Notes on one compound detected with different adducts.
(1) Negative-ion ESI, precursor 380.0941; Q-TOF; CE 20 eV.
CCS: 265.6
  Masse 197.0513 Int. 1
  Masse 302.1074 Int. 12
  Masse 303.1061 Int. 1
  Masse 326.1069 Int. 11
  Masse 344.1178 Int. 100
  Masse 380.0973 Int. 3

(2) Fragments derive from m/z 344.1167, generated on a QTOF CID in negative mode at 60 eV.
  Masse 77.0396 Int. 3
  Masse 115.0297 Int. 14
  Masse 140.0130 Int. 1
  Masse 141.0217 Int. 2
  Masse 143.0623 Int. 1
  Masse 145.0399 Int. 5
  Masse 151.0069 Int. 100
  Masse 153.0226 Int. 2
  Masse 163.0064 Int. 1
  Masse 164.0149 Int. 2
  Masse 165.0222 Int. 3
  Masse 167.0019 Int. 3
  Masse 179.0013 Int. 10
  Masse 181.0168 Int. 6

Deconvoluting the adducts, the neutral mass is 345.1247 from 380.0941 as [M+Cl]-; 345.1240 from 344.1167 as [M-H]-.
Top-ranked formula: C18H20ClN3O2. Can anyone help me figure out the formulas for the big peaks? from the [M+Cl]- precursor, 344.1178 C18H19ClN3O2-, 326.1069 C18H17ClN3O-, 302.1074 C16H17ClN3O-. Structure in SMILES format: CC(=O)Nc1ccc(Cl)cc1NCC(=O)NC(C)c1ccccc1.
